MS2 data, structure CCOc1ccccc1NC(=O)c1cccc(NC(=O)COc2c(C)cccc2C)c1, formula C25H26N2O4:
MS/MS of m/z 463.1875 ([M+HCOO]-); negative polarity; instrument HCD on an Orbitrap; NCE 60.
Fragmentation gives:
108.0449|3 [C6H6NO-] 121.0653|100 [C8H9O-] 132.0449|2 [C8H6NO-]
134.0242|24 [C7H4NO2-] 256.0976|2 313.1347|4 [C21H17N2O-]
330.1376|2 331.1454|11
